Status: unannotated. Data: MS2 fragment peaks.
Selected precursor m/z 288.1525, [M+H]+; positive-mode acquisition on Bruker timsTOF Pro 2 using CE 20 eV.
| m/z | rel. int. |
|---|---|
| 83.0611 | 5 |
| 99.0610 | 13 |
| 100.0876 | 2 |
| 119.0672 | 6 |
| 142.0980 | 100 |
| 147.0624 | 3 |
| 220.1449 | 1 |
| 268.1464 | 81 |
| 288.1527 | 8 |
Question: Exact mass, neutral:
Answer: 287.1445
Question: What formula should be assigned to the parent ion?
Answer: C13H20F2N3O2+
Question: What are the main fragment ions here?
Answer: 268.1464 C13H19FN3O2+, 142.0980 C6H12N3O+, 119.0672 C6H9F2+, 99.0610 C6H8F+, 83.0611 C4H7N2+
Question: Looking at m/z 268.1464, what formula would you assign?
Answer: C13H19FN3O2+
Question: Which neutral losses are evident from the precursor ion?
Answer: FH (hydrogen fluoride) to 268.1464
Question: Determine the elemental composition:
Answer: C13H19F2N3O2
Question: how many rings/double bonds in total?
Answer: 5
Question: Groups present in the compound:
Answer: amide
Question: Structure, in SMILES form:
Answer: Cc1nc(CCN(C)C(=O)C2CCCC(F)(F)C2)no1
Question: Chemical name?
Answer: 3,3-difluoro-N-methyl-N-[2-(5-methyl-1,2,4-oxadiazol-3-yl)ethyl]cyclohexane-1-carboxamide
